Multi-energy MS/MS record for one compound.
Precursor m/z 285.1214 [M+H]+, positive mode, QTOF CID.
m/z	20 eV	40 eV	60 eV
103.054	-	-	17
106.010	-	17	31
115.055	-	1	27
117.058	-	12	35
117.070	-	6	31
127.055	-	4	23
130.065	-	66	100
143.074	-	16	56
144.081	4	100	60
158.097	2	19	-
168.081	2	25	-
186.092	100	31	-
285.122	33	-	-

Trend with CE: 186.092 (C12H12NO+) dominant early, 130.065 (C9H8N+) dominant late.
Question: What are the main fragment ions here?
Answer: 186.092 C12H12NO+; 168.081 C12H10N+; 158.097 C11H12N+; 144.081 C10H10N+; 130.065 C9H8N+; 127.055 C10H7+; 117.058 C8H7N+; 115.055 C9H7+
Question: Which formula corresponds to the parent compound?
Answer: C14H15F3N2O
Question: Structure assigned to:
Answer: 4-(1H-indol-3-yl)-N-(2,2,2-trifluoroethyl)butanamide
Question: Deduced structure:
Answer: O=C(CCCc1c[nH]c2ccccc12)NCC(F)(F)F
